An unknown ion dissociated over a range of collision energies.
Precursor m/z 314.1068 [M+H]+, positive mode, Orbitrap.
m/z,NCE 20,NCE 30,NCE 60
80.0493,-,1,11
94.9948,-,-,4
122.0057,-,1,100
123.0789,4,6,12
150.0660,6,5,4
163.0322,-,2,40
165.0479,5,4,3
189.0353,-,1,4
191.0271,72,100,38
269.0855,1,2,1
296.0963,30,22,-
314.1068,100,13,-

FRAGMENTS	296.0963 C15H14N5S+, 191.0271 C9H7N2OS+, 163.0322 C8H7N2S+, 123.0789 C6H9N3+
FORMULA	C15H15N5OS
SMILES	Cc1cc(CNC(=O)c2cc(-c3cccs3)nn2C)ncn1
